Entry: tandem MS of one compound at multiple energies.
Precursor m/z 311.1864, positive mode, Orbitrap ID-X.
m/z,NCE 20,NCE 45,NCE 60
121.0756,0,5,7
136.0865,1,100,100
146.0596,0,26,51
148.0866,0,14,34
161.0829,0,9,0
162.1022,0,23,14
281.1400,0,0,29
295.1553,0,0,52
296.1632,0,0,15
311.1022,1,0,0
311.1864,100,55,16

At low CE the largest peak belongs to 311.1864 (C18H23N4O+); by high CE, 136.0865 (C7H10N3+) is largest.
Adduct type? [M+H]+
Write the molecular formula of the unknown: C18H22N4O
SMILES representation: COc1ccccc1N1CCN(c2ccnc(C3CC3)n2)CC1
